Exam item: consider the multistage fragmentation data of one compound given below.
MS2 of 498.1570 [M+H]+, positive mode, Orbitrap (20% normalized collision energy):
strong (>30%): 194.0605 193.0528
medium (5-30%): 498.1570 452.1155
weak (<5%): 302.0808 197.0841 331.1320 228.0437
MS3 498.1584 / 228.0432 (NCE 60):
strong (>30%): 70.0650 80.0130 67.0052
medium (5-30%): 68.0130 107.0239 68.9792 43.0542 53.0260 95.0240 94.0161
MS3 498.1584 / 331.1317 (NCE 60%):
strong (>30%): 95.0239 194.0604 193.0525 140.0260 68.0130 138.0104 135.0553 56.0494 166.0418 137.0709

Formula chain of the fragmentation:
C21H29ClN5O5S+, minus C13H19ClN2O2 gives C8H10N3O3S+
Anyone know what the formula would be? C21H28ClN5O5S. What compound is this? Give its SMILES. CCCn1cc(C(=O)NCC(=O)OCC)c(S(=O)(=O)N2CCN(c3ccccc3Cl)CC2)n1. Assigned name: ETHYL 2-[(3-{[4-(2-CHLOROPHENYL)PIPERAZIN-1-YL]SULFONYL}-1-PROPYL-1H-PYRAZOL-4-YL)FORMAMIDO]ACETATE.
